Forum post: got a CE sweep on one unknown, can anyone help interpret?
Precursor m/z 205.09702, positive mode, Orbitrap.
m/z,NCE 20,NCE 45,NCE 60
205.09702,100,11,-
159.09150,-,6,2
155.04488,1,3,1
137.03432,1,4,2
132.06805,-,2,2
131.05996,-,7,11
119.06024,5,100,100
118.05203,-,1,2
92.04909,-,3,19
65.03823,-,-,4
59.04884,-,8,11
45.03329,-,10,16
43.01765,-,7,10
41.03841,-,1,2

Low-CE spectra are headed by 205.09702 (C11H13N2O2+); high-CE spectra are headed by 119.06024 (C7H7N2+).
adduct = [M+H]+
fragments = 131.05996 C8H7N2+; 119.06024 C7H7N2+; 59.04884 C3H7O+; 45.03329 C2H5O+
formula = C11H12N2O2
smiles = CC(Cn1cnc2ccccc21)C(=O)O
